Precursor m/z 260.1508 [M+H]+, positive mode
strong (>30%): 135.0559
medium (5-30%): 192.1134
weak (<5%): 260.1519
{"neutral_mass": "259.1433", "formula": "C13H17N5O", "fragments": "192.1134 C10H14N3O+; 135.0559 C7H7N2O+", "smiles": "CNc1ccc(C(=O)NC(C)Cn2cccn2)cn1", "instrument": "Bruker timsTOF Pro 2", "collision_energy": "20 eV", "ccs": "160.1"}
